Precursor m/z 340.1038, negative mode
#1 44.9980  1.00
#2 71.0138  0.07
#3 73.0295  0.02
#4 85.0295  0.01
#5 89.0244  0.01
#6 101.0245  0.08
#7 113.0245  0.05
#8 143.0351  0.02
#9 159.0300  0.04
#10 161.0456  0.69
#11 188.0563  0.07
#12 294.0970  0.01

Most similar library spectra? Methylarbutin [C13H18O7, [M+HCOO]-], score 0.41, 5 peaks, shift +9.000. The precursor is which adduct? [M+HCOO]-. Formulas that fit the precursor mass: C14H17NO6 (0.0 ppm), C15H21NOS2 (-2.9 ppm), C9H18ClN5O4 (+2.9 ppm), C13H12F3N5 (+3.8 ppm); 15 CHNOPSFCl formulas within 5 ppm. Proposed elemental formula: C14H17NO6. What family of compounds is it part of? Organic oxygen compounds > Organooxygen compounds > Carbohydrates and carbohydrate conjugates. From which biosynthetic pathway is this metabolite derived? Amino acids and Peptides / Amino acid glycosides. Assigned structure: N#CC(OC1OC(CO)C(O)C(O)C1O)c1ccccc1. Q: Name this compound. Prulaurasin. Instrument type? Orbitrap ID-X. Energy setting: NCE 20%.
